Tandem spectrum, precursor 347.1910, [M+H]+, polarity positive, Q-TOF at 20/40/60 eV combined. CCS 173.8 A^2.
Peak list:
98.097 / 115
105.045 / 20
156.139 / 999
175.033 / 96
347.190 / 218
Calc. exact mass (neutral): 346.1827
Formula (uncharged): C18H26N4OS
Main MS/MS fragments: 175.033 C9H7N2S+, 156.139 C9H18NO+, 98.097 C6H12N+
Hydrogen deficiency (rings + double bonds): 8
Which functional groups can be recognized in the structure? alcohol, secondary amine, tertiary amine, pyridine, piperidine, thiazole
Translate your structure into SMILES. CC(O)CN1CCC(CNCc2csc(-c3ccccn3)n2)CC1
